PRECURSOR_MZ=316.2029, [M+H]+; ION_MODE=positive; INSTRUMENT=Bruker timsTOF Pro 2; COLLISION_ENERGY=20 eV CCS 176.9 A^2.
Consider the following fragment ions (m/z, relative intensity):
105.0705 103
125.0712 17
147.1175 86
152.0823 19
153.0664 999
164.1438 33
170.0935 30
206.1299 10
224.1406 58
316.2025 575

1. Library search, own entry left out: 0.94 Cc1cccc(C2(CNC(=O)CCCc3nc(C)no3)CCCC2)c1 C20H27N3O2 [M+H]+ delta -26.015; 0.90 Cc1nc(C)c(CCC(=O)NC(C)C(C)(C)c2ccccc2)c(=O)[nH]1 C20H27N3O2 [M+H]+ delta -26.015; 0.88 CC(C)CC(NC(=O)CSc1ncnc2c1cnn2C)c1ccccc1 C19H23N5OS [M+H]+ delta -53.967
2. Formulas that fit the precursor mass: C9H27FN7O2P (+2.7 ppm), C17H30ClNO2 (-2.8 ppm), C18H25N3O2 (+3.0 ppm); 19 CHNOPSFCl formulas within 10 ppm
3. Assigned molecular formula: C18H25N3O2
4. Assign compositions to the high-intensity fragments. 224.1406 C11H18N3O2+; 164.1438 C11H18N+; 153.0664 C7H9N2O2+; 147.1175 C11H15+
5. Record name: 4-(3-methyl-1,2,4-oxadiazol-5-yl)-N-[2-methyl-2-(2-methylphenyl)propyl]butanamide
6. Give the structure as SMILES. Cc1noc(CCCC(=O)NCC(C)(C)c2ccccc2C)n1
